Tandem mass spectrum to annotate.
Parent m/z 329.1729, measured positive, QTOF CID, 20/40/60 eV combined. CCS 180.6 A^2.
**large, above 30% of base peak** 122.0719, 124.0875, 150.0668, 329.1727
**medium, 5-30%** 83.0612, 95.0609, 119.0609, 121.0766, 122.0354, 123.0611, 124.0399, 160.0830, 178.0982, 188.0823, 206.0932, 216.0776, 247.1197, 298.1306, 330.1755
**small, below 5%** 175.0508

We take [M+H]+, so the intact neutral weighs 329.1729 - 1.0073 = 328.1656 Da.
Tolerance 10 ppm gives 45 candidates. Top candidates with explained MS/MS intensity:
C13H21FN6O3 -0.9 ppm, 75%
C16H20N6O2 +2.6 ppm, 93%
C11H21ClN10 +5.2 ppm, 91%
Top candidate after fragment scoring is C16H20N6O2 at +2.6 ppm with RDBE 10.
Candidate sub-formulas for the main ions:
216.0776 C11H10N3O2+, loss of C5H11N3
206.0932 C10H12N3O2+, loss of C6H9N3
188.0823 C10H10N3O+, loss of C6H11N3O
150.0668 C7H8N3O+, loss of C9H13N3O
124.0875 C6H10N3+, loss of C10H11N3O2
124.0399 C6H6NO2+, loss of C10H15N5
122.0719 C6H8N3+, loss of C10H13N3O2
122.0354 C5H4N3O+, loss of C11H17N3O
83.0612 C4H7N2+, loss of C12H14N4O2
Assign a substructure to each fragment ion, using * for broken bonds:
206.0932 *C(=O)C1CC(=O)N(C)C1c1nccn1C
150.0668 *C(=O)N1CCCc2n[nH]cc21
124.0875 *N1CCCc2n[nH]cc21
124.0399 *C(=O)C1CC(=O)N(C)C1*
Match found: C16H20N6O2 / C1C(=O)N(C)C(c2nccn2C)C1C(=O)N1CCCc2n[nH]cc21
